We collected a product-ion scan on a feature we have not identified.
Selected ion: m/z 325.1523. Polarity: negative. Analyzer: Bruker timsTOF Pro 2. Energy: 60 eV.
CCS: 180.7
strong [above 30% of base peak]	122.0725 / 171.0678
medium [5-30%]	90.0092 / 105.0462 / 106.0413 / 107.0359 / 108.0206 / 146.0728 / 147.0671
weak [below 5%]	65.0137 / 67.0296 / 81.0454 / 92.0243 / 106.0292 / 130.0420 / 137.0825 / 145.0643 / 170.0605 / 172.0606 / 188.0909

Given [M-H]-, one obtains M = 325.1523 + 1.0073 = 326.1596 Da.
Taking C15H18N8O from the 40 candidates at 10 ppm (-2.4 ppm error, RDBE 11).
Explaining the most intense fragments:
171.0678 C9H7N4-, loss of C6H10N4O
122.0725 C6H8N3-, loss of C9H9N5O
108.0206 C4H2N3O-, loss of C11H15N5
107.0359 C4H3N4-, loss of C11H14N4O
105.0462 C6H5N2-, loss of C9H12N6O
90.0092 C4N3-, loss of C11H17N5O
67.0296 C3H3N2-, loss of C12H14N6O
Interpreted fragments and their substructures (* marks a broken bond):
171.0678 *c1ccnn1-c1nc(C)cc(C)n1
108.0206 *C(=O)Nc1ccnn1*
105.0462 *c1nc(C)cc(C)n1
67.0296 *n1cccn1
Candidate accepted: Cc1cc(C)nc(-n2nccc2NC(=O)NCCn2cccn2)n1, C15H18N8O.
